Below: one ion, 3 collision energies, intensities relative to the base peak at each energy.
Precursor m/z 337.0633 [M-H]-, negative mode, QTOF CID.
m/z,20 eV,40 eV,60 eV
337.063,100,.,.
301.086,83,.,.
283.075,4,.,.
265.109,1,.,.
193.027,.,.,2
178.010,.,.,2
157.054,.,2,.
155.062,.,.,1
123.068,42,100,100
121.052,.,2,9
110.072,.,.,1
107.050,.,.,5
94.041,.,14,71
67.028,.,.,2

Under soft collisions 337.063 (C15H15Cl2N4O-) leads; under hard collisions 123.068 (C5H7N4-) leads.
Question: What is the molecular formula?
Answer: C15H16Cl2N4O
Question: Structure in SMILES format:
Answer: c1cc(N)nc(CNC(=O)C(C)Cc2ccc(Cl)cc2Cl)n1
